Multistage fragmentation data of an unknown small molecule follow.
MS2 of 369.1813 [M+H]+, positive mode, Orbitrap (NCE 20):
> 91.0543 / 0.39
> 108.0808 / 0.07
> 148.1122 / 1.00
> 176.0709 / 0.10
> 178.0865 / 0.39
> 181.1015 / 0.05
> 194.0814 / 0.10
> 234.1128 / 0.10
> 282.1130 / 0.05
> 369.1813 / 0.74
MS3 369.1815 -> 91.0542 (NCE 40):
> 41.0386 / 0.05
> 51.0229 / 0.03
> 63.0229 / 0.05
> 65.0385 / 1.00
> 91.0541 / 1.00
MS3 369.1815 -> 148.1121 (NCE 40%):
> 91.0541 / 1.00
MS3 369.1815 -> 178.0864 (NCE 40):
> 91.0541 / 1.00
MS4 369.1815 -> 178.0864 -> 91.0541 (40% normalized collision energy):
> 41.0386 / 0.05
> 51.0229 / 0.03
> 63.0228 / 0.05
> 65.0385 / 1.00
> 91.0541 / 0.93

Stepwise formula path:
C21H25N2O4+ -(C14H18N2O4)-> C7H7+
C21H25N2O4+ -(C11H11NO4)-> C10H14N+
C21H25N2O4+ -(C11H13NO2)-> C10H12NO2+ -(C3H5NO2)-> C7H7+
- Deduce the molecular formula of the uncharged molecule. C21H24N2O4
- What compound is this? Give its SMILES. c1ccccc1CNC(=O)C1OC(C)(C)OC1C(=O)NCc1ccccc1
